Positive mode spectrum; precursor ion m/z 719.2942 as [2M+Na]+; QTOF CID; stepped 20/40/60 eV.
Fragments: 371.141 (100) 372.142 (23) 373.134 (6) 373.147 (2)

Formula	C18H24N2O3S
